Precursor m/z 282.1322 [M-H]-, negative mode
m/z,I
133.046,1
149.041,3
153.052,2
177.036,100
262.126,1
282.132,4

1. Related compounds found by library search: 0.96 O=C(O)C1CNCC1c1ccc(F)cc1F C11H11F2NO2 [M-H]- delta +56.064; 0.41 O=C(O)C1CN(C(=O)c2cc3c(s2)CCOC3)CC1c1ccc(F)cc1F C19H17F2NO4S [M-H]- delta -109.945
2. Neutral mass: 283.1384
3. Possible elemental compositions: C18H21NS (0.0 ppm), C10H17N7O3 (+0.7 ppm), C15H19F2NO2 (+3.9 ppm); 7 CHNOPSFCl formulas within 5 ppm
4. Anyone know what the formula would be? C15H19F2NO2
5. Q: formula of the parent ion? C15H18F2NO2-
6. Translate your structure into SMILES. CC(C)(C)N1CC(C(=O)O)C(c2ccc(F)cc2F)C1
7. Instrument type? Orbitrap ID-X
8. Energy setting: 30% (normalized)
